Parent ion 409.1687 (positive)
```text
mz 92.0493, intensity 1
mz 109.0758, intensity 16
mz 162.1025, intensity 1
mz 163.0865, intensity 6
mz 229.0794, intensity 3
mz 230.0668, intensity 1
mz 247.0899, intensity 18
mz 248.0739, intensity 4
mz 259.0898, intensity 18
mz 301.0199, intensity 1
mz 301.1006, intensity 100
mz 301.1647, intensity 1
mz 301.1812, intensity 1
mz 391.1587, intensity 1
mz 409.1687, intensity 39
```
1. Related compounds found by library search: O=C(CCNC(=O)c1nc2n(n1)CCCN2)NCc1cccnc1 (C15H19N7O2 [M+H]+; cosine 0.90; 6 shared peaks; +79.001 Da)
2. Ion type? [M+H]+
3. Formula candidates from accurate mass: C22H24N4O2S (-1.4 ppm), C15H27F3O9 (+1.7 ppm), C16H26ClF5N2O2 (+2.8 ppm); 75 CHNOPSFCl formulas within 5 ppm
4. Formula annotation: C22H24N4O2S
5. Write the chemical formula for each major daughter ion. 301.1006 C16H17N2O2S+, 259.0898 C14H15N2OS+, 247.0899 C13H15N2OS+, 163.0865 C9H11N2O+, 109.0758 C6H9N2+
6. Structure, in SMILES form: CC(C)c1ccc(-c2nc(C(=O)NCCC(=O)NCc3cccnc3)cs2)cc1
7. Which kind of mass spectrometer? Orbitrap ID-X
8. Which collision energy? NCE 20%
